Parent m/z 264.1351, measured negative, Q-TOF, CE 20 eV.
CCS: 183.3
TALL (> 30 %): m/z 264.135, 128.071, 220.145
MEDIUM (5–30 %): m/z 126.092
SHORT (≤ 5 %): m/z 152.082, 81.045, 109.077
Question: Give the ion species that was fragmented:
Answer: [M-H]-
Question: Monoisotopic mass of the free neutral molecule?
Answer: 265.1426
Question: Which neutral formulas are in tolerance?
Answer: C13H19N3O3 (-1.0 ppm), C8H20ClN7O (+2.2 ppm), C10H20FN3O4 (-5.3 ppm), C13H22ClF2N (+5.6 ppm); 10 CHNOPSFCl formulas within 10 ppm
Question: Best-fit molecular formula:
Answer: C13H19N3O3
Question: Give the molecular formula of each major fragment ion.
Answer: 220.145 C12H18N3O-; 128.071 C6H10NO2-; 126.092 C7H12NO-
Question: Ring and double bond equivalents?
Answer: 6
Question: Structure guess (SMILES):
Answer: N1(C(=O)CCc2cnn(C)c2)CCCC(C(=O)O)C1
